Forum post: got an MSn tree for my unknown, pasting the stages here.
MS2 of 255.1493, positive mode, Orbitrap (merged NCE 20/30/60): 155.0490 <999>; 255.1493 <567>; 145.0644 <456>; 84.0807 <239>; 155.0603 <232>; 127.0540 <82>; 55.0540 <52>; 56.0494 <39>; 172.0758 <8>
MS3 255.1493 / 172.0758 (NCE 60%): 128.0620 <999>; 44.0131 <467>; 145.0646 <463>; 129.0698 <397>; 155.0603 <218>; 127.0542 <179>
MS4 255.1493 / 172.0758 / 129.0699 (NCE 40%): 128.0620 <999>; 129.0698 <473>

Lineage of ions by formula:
C16H19N2O+, minus C5H9N gives C11H10NO+, minus CHNO gives C10H9+
Q: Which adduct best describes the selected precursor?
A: [M+H]+
Q: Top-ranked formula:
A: C16H18N2O
Q: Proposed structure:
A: O=C(NC1CCNCC1)c1ccc2ccccc2c1
